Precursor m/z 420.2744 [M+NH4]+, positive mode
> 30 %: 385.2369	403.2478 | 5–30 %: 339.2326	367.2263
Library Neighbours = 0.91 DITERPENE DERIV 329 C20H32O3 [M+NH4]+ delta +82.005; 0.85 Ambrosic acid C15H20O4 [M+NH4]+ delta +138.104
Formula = C24H34O5
Fragments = 403.2478 C24H35O5+; 385.2369 C24H33O4+; 367.2263 C24H31O3+
Rdbe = 8
Class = Steroids and steroid derivatives / Bile acids, alcohols and derivatives
Groups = carboxylic acid; ketone; steroid-type tetracycle
Smiles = CC(CCC(=O)O)C1CCC2C3C(=O)CC4CC(=O)CCC4(C)C3CC(=O)C12C
Name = dehydrocholic acid
Instrument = Orbitrap ID-X
Collision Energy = 15% (normalized)
